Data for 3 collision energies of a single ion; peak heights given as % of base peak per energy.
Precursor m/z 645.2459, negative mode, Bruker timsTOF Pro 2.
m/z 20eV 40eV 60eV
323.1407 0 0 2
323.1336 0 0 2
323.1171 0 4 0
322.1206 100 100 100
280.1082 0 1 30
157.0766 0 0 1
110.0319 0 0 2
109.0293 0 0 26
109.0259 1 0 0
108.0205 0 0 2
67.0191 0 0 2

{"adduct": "[2M-H]-", "formula": "C18H17N3O3", "smiles": "Cn1cc(-c2cccc(CNC(=O)c3cc(O)cc(O)c3)c2)cn1"}
